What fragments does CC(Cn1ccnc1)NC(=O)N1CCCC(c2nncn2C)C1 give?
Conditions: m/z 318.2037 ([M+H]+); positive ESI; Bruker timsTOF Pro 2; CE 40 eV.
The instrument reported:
```text
138.103 7.5
150.103 100.0
152.082 4.4
167.128 7.2
192.125 19.5
193.109 18.5
250.166 34.1
```
